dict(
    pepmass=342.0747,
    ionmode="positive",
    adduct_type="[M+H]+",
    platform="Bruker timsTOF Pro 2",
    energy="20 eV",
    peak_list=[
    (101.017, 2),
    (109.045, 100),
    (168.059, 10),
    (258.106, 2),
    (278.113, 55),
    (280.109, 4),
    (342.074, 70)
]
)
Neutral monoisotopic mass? 341.0668
Which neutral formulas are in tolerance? C14H16FN3O2S2 (+1.8 ppm), C13H15N3O6S (-2.1 ppm), C11H17F6NS2 (-9.5 ppm); 95 CHNOPSFCl formulas within 10 ppm
What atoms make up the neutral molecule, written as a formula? C14H16FN3O2S2
Annotated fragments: 168.059 C7H10N3S+, 109.045 C7H6F+
RDBE: 8
Give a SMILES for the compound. O=S(=O)(Cc1ccc(F)cc1)N1CCN(c2nccs2)CC1
Name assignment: 1-[(4-fluorophenyl)methanesulfonyl]-4-(1,3-thiazol-2-yl)piperazine
